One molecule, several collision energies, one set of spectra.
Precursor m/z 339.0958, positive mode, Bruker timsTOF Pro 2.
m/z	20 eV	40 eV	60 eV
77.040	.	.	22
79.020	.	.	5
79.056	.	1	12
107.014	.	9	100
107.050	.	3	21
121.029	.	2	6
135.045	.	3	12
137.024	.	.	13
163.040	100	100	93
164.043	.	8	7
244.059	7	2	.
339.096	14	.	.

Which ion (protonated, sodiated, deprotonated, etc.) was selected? [M+H]+
Which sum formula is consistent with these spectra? C16H13F3N2O3
Identify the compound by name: N-(pyridin-2-yl)-N-(2,2,2-trifluoroethyl)-2,3-dihydro-1,4-benzodioxine-5-carboxamide
Give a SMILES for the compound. O=C(c1cccc2c1OCCO2)N(CC(F)(F)F)c1ccccn1
